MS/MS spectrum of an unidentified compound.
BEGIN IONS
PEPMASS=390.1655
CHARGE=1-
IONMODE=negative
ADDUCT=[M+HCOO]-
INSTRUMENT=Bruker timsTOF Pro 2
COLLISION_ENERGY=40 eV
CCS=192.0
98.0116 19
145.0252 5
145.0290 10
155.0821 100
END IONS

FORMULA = C16H22F3N3O2
SMILES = CN(Cc1ccccc1C(F)(F)F)C(=O)C(NC(N)=O)C(C)(C)C
NAME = 2-(carbamoylamino)-N,3,3-trimethyl-N-{[2-(trifluoromethyl)phenyl]methyl}butanamide
